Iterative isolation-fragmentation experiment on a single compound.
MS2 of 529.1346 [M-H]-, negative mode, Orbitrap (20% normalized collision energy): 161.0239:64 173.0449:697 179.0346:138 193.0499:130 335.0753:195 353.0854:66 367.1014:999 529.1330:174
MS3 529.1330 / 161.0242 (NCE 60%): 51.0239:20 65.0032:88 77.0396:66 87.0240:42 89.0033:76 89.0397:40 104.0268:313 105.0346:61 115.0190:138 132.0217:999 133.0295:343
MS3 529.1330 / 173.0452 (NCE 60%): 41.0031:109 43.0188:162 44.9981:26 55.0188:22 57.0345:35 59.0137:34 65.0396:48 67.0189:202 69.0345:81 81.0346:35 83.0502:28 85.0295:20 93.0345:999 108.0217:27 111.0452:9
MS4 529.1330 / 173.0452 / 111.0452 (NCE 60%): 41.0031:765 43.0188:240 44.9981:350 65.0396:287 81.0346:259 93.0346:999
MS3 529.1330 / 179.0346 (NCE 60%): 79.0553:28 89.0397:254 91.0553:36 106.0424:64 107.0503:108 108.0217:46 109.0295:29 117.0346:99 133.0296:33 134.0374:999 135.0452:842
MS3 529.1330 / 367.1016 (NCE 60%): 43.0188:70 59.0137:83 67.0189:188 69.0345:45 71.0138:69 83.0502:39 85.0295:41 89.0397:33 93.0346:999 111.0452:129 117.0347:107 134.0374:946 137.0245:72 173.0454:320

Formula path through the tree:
C26H25O12-, minus C17H20O9 gives C9H5O3-
C26H25O12-, minus C19H16O7 gives C7H9O5-, minus CH2O3 gives C6H7O2-
C26H25O12-, minus C17H18O8 gives C9H7O4-
C26H25O12-, minus C9H6O3 gives C17H19O9-
- Assigned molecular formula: C26H26O12
- What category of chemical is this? Organooxygen compounds / Alcohols and polyols
- What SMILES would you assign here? Oc1ccc(C=CC(=O)OC2CC(O)(C(=O)O)CC(O)C2OC(=O)C=Cc2ccc(OC)c(O)c2)cc1O
